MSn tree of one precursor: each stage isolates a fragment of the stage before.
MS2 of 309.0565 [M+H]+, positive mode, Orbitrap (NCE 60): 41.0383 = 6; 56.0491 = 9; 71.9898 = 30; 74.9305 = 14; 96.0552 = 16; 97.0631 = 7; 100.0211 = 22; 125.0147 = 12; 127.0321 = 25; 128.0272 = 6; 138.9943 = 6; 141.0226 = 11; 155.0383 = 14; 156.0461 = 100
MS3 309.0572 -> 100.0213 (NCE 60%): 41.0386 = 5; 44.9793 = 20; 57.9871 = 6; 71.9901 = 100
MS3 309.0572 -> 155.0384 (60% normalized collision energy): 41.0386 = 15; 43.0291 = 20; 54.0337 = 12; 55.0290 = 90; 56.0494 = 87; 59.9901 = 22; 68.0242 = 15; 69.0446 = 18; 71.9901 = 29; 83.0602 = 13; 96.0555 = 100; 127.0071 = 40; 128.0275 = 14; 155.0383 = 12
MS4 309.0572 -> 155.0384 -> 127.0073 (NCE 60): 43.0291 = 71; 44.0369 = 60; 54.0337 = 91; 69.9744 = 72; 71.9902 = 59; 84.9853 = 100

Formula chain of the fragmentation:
C13H14ClN4OS+ -(C8H7ClO)-> C5H7N4S+ -(C2H4)-> C3H3N4S+
Formula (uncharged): C13H13ClN4OS. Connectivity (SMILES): O=C(CSC1=NNC2=NCCCN21)c1ccc(Cl)cc1.
